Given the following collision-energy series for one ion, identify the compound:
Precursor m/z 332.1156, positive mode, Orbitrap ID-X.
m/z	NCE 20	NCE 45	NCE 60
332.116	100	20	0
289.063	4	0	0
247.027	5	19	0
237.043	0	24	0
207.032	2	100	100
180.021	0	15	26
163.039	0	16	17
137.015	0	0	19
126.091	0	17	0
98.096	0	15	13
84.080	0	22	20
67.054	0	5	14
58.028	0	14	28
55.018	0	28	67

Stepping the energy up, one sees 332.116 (C17H19ClN3O2+) lose its lead to 207.032 (C10H8ClN2O+).
adduct: [M+H]+
formula: C17H18ClN3O2
smiles: O=C(Cn1cnc(-c2ccc(Cl)cc2)cc1=O)NC1CCCC1
